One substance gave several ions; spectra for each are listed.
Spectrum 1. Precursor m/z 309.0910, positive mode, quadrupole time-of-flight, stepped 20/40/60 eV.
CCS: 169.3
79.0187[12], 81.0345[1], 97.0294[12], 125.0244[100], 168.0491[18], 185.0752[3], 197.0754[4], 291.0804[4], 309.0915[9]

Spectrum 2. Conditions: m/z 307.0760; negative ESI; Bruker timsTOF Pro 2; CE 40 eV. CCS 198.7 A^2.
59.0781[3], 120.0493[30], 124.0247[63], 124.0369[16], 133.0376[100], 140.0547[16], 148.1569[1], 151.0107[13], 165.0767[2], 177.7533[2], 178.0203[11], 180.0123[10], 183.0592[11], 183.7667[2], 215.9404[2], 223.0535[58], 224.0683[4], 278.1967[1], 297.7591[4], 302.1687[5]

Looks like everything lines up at 308.0837 from 309.0910 as [M+H]+, 308.0833 from 307.0760 as [M-H]- neutral.
Anyone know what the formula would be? C14H16N2O4S
What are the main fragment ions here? from the [M+H]+ precursor, 291.0804 C14H15N2O3S+; 168.0491 C8H10NOS+; 125.0244 C6H5O3+; 97.0294 C5H5O2+; 79.0187 C5H3O+
Which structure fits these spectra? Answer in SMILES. CC(C)(C)c1nc(C(=O)NCc2ccc(C(=O)O)o2)cs1
